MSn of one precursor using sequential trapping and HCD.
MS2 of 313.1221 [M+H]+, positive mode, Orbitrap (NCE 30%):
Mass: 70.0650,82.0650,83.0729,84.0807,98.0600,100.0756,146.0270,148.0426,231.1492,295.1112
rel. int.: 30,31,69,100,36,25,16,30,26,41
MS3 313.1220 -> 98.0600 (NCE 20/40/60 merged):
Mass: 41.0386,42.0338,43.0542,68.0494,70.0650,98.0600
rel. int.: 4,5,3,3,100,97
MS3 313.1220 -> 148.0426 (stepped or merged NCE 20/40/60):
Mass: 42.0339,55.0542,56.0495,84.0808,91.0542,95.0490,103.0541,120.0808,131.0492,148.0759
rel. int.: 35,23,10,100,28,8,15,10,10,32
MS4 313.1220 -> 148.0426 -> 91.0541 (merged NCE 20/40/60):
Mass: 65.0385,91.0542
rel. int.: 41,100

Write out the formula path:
C14H21N2O4S+ -(C9H11NO2)-> C5H10NO2S+
{"formula": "C14H20N2O4S", "smiles": "O=C(O)c1cccc(CCNS(=O)(=O)N2CCCCC2)c1"}
